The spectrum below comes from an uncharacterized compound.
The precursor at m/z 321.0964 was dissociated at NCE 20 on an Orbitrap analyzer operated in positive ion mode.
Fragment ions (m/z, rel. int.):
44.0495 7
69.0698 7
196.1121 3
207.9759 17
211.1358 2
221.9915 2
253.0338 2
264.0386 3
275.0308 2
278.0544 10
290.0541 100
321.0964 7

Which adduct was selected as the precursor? [M+H]+. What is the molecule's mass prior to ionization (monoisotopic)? 320.0888. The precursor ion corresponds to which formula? C16H22BrN2+. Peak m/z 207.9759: C9H7BrN+. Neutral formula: C16H21BrN2. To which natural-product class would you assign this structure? Alkaloids / Tryptophan alkaloids / Simple indole alkaloids. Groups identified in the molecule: secondary amine; benzene ring; indole; aryl bromide. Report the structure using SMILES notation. C=CC(C)(C)c1[nH]c2cc(Br)ccc2c1CCNC. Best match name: desformylflustrabromine. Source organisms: Flustra foliacea.
